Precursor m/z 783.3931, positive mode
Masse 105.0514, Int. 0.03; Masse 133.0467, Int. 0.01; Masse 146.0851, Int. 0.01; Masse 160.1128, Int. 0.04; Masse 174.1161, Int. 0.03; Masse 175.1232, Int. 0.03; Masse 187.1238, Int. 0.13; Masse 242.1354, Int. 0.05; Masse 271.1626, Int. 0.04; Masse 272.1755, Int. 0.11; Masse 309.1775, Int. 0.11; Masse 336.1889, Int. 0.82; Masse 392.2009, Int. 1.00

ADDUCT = [2M+H]+
FORMULA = C18H23F2N7O
FRAGMENTS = 242.1354 C13H18F2NO+
GROUPS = amide, pyrrolidine
SMILES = CC1(C(=O)NCC23CCCC2CN(c2ccc4nnnn4n2)C3)CC(F)(F)C1
INSTRUMENT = Bruker timsTOF Pro 2
COLLISION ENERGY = 60 eV
CCS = 272.7
